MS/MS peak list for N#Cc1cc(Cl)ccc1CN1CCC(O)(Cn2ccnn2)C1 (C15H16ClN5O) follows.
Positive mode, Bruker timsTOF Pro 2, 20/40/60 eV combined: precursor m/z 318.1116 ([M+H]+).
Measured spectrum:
above 30% of base peak: 150.0116 [C8H5ClN+] 318.1118 [C15H17ClN5O+] | 5-30%: 123.0006 [C7H4Cl+] 167.0380 [C8H8ClN2+] 179.0380 [C9H8ClN2+] 221.0490 [C11H10ClN2O+] 231.0694 [C13H12ClN2+] 249.0791 [C13H14ClN2O+]
Collision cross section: 170.5
